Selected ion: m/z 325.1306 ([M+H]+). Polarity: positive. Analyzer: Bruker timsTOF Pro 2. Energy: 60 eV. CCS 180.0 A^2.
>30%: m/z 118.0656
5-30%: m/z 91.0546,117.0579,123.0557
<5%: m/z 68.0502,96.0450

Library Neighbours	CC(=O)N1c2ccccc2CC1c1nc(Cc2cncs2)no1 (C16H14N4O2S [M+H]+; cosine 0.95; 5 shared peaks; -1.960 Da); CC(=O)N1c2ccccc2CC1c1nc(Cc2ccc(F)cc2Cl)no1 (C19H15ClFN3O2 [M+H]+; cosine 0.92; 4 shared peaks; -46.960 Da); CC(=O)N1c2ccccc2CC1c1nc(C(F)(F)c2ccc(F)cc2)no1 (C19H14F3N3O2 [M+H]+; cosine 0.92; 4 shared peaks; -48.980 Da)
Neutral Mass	324.1222
Candidate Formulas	C15H21N2O4P (-1.8 ppm), C9H18ClFN8O2 (+2.5 ppm), C17H16N4O3 (+3.3 ppm), C14H20N4O3S (-7.1 ppm); 48 CHNOPSFCl formulas within 10 ppm
Formula	C17H16N4O3
Diagnostic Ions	91.0546 = benzyl/tropylium
Smiles	CC(=O)N1c2ccccc2CC1c1nc(Cc2cnc(C)o2)no1
Name	1-[(2S)-2-{3-[(2-methyl-1,3-oxazol-5-yl)methyl]-1,2,4-oxadiazol-5-yl}-2,3-dihydro-1H-indol-1-yl]ethan-1-one
